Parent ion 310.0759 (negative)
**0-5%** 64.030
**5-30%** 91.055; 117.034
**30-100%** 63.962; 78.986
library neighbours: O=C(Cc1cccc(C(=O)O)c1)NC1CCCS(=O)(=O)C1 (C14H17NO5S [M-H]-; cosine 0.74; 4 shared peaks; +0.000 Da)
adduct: [M-H]-
formula: C14H17NO5S
fragments: 117.034 C8H5O-; 91.055 C7H7-; 78.986 CH3O2S-; 63.962 O2S-
groups: carboxylic acid; amide; sulfone; benzene ring
smiles: CC1(NC(=O)Cc2cccc(C(=O)O)c2)CCS(=O)(=O)C1
instrument: Bruker timsTOF Pro 2
collision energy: 60 eV
ccs: 172.1
